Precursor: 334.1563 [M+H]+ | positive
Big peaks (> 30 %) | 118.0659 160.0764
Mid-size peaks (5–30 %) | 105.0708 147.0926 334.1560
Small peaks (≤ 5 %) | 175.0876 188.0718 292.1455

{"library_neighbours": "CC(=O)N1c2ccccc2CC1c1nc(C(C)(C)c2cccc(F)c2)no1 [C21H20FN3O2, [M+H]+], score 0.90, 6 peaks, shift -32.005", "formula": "C20H19N3O2", "rdbe": "13", "groups": "amide, benzene ring", "smiles": "CC(=O)N1c2ccccc2CC1c1nc(Cc2ccccc2C)no1", "name": "1-[(2S)-2-{3-[(2-methylphenyl)methyl]-1,2,4-oxadiazol-5-yl}-2,3-dihydro-1H-indol-1-yl]ethan-1-one", "instrument": "Bruker timsTOF Pro 2", "collision_energy": "20 eV", "ccs": "176.2"}
